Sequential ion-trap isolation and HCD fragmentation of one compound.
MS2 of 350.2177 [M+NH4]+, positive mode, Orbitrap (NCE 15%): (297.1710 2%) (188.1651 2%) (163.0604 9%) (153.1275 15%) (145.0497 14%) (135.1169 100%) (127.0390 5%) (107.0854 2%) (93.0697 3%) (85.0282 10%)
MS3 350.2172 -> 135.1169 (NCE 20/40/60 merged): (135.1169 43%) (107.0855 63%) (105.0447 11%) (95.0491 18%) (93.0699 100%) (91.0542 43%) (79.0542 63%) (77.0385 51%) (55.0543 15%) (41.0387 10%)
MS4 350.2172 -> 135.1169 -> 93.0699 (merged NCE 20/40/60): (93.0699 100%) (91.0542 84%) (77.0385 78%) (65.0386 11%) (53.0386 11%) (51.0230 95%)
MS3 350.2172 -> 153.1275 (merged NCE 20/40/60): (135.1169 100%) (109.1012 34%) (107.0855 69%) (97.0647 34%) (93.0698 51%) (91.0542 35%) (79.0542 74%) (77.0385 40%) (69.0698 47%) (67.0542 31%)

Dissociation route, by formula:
C16H32NO7+ -(C6H17NO7)-> C10H15+ -(C3H6)-> C7H9+
C16H32NO7+ -(C6H15NO6)-> C10H17O+
formula: C16H28O7
class: Terpene glycosides
smiles: CC(C)C1(OC2OC(CO)C(O)C(O)C2O)CC=C(CO)CC1
